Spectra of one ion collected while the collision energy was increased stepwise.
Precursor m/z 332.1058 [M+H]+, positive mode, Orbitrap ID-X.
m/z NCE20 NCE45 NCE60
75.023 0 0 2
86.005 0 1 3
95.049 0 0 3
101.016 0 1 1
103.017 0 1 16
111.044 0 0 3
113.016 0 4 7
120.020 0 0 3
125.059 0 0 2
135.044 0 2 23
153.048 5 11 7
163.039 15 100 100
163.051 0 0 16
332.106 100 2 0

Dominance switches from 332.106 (C16H18N3O3S+) to 163.039 (C9H7O3+) across the collision energy range.
{"fragments": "163.039 C9H7O3+, 153.048 C7H9N2S+, 135.044 C8H7O2+, 103.017 C7H3O+", "formula": "C16H17N3O3S", "smiles": "C1CN(c2nccs2)CC1NC(=O)c1ccc(C(=O)OC)cc1"}
